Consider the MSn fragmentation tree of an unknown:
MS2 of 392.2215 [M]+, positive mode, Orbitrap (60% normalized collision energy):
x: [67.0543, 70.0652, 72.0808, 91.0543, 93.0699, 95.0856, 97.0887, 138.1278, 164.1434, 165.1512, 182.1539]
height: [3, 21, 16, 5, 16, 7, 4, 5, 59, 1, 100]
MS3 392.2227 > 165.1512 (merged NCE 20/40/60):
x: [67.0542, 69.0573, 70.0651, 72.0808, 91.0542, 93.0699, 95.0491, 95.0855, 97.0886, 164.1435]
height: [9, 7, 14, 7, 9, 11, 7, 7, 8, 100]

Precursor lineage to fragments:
C25H30NO3+ -(C14H11O3)-> C11H19N+
Question: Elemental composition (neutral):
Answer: C25H30NO3+
Question: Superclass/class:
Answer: Benzene and substituted derivatives / Diphenylmethanes
Question: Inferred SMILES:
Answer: O=C(OC1CC2CCC(C1)[N+]21CCCC1)C(O)(c1ccccc1)c1ccccc1
Question: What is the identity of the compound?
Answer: Trospium
